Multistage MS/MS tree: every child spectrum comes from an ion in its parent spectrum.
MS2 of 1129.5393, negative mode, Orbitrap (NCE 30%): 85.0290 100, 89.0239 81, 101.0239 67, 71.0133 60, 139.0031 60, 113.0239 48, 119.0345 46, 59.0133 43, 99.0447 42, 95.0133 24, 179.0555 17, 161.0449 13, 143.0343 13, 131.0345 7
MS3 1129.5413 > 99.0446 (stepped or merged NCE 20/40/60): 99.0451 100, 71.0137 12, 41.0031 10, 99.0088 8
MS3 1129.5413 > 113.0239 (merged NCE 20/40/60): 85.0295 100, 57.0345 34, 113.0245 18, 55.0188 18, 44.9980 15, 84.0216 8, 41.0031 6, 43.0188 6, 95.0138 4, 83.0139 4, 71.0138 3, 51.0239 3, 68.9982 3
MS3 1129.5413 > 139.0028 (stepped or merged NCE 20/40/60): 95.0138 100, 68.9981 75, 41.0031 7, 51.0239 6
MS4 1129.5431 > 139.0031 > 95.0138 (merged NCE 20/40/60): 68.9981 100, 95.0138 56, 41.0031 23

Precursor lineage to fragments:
C55H85O24- -(C50H78O22)-> C5H7O2-
C55H85O24- -(C50H80O21)-> C5H5O3-
Adduct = [M-H]-
Formula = C55H86O24
Smiles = CC=C(C)C(=O)OC1C(O)C2(COC(C)=O)C(O)CC3(C)C(=CCC4C5(C)CCC(OC6OC(C(=O)O)C(OC7OC(CO)C(O)C(O)C7O)C(O)C6OC6OC(CO)C(O)C(O)C6O)C(C)(CO)C5CCC43C)C2CC1(C)C
